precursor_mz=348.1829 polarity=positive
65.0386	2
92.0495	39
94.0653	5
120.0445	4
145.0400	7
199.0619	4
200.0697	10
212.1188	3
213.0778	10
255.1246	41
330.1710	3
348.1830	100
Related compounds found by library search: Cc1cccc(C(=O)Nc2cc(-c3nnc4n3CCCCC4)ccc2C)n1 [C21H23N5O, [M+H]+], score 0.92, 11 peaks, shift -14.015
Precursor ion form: [M+H]+
Exact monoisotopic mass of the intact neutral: 347.1746
Molecular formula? C20H21N5O
Structure, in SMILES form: C1CCCCc2nnc(-c3cccc(NC(=O)c4cccc(C)n4)c3)n21
Which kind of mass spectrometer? Bruker timsTOF Pro 2
CE: stepped 20/40/60 eV
Collision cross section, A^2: 190.4
